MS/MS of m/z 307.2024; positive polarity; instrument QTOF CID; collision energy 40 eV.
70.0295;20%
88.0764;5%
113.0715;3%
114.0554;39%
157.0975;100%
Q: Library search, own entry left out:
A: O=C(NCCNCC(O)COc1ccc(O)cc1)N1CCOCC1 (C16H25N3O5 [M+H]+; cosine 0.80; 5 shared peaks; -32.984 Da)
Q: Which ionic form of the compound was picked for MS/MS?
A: [M+H]+
Q: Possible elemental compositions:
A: C17H26N2O3 (+2.6 ppm), C12H27ClN6O (+5.3 ppm), C17H26F4 (-6.3 ppm), C10H23FN8O2 (+7.6 ppm), C17H29ClF2 (+8.3 ppm); 14 CHNOPSFCl formulas within 10 ppm
Q: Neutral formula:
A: C17H26N2O3
Q: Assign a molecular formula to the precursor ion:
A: C17H27N2O3+
Q: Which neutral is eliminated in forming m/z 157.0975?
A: C10H14O
Q: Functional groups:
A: urea, benzene ring, morpholine
Q: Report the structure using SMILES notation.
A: C(=O)(NCCOc1cccc(C(C)(C)C)c1)N1CCOCC1
Q: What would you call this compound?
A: N-[2-(3-tert-butylphenoxy)ethyl]morpholine-4-carboxamide
